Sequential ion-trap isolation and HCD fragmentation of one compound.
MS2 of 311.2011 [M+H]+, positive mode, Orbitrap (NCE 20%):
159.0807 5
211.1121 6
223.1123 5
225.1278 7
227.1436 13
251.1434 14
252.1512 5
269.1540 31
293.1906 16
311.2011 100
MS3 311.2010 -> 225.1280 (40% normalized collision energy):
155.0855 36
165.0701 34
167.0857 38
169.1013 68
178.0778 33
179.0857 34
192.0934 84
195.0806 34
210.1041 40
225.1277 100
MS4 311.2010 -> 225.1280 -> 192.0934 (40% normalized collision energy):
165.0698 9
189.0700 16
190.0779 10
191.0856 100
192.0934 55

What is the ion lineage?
C21H27O2+ -(C5H10O)-> C16H17O+ -(CH5O)-> C15H12+
Which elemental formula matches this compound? C21H26O2. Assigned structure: C=CCC1(O)CCC2C3CCC4=CC(=O)CCC4=C3C=CC21C. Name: Altrenogest.
